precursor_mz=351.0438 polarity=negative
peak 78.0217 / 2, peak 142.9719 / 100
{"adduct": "[M+HCOO]-", "candidate_formulas": "C12H11ClN6S (+0.5 ppm), C10H20Cl2O4S (-1.1 ppm), C9H11F5N2O2S (-1.8 ppm), C9H12ClFN6OS (-3.2 ppm); 40 CHNOPSFCl formulas within 5 ppm", "formula": "C12H11ClN6S", "precursor_ion": "C13H12ClN6O2S-", "smiles": "c1cc(SCCNc2ccc3nnnn3n2)ccc1Cl", "instrument": "Orbitrap ID-X", "collision_energy": "60% (normalized)"}
